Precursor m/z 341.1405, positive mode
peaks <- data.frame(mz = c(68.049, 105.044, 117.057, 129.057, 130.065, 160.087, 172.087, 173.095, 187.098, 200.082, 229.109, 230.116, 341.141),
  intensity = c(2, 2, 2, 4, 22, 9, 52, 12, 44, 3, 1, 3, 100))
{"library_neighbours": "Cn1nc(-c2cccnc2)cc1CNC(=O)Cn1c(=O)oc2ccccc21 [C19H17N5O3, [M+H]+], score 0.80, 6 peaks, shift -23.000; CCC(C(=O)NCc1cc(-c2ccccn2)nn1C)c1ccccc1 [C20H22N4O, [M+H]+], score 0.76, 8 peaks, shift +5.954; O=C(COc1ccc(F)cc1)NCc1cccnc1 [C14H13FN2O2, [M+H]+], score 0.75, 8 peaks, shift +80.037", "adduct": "[M+H]+", "formula": "C18H17FN4O2", "precursor_ion": "C18H18FN4O2+", "smiles": "Cn1nc(-c2ccccn2)cc1CNC(=O)COc1ccccc1F", "instrument": "Orbitrap ID-X", "collision_energy": "merged NCE 20/45/60"}
